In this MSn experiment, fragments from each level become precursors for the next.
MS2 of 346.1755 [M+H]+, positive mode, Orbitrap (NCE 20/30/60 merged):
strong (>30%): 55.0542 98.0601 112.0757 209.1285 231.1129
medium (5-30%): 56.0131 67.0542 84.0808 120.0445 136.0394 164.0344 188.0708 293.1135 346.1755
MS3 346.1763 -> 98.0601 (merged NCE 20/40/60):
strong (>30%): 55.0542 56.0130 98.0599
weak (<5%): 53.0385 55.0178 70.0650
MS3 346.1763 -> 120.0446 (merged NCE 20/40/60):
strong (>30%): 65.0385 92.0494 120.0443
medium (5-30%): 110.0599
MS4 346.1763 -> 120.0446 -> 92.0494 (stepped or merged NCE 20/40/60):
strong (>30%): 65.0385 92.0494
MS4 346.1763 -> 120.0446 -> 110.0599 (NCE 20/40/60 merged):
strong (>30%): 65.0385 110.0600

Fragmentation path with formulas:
C18H24N3O4+ -(C13H16N2O3)-> C5H8NO+
C18H24N3O4+ -(C11H18N2O3)-> C7H6NO+ -(CO)-> C6H6N+
formula	C18H23N3O4
smiles	O=C(O)c1ccc(NC(=O)C2CCN(C(=O)N3CCCC3)CC2)cc1
